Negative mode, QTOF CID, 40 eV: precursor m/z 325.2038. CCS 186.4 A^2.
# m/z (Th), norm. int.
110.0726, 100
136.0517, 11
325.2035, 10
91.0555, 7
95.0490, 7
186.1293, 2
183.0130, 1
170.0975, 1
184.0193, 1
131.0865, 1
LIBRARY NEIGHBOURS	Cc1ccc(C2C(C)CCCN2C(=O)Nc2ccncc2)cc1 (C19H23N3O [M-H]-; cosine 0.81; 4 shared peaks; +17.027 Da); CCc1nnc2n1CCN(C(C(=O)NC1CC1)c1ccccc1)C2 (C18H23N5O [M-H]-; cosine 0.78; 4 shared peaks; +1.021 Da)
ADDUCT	[M-H]-
CANDIDATE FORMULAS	C19H26N4O (+1.3 ppm), C18H30O5 (+5.4 ppm), C13H31ClN4O3 (+8.0 ppm); 21 CHNOPSFCl formulas within 10 ppm
FORMULA	C19H26N4O
RDBE	9
SMILES	N1(C(=O)Nc2c(C)cnn2C)CCC(C)(C)C(c2ccccc2)C1
